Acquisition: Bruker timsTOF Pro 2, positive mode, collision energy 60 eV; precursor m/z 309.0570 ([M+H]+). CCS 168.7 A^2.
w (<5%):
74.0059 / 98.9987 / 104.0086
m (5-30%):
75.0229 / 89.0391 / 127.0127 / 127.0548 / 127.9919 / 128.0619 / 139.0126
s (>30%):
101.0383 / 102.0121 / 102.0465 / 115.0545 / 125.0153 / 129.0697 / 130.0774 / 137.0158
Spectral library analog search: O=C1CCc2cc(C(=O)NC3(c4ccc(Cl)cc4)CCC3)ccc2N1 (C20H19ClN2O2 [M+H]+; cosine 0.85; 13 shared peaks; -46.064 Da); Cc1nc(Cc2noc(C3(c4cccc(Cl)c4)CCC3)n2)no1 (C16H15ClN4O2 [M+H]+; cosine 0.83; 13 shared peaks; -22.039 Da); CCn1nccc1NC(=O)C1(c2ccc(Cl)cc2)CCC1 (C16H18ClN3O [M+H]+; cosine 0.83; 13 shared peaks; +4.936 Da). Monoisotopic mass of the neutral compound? 308.0499. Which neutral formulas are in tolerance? C9H18ClFO6S (+0.2 ppm), C15H10F2O5 (+0.3 ppm), C13H13ClN4OS (-0.4 ppm), C15H13FO4S (-6.9 ppm); 82 CHNOPSFCl formulas within 10 ppm. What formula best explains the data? C13H13ClN4OS. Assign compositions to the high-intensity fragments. 137.0158 C8H6Cl+; 129.0697 C10H9+; 125.0153 C7H6Cl+; 102.0465 C8H6+; 102.0121 C2H4N3S+. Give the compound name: 3-[1-(4-chlorophenyl)cyclobutyl]-1-(1,2,3-thiadiazol-5-yl)urea. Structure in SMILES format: O=C(Nc1cnns1)NC1(c2ccc(Cl)cc2)CCC1.
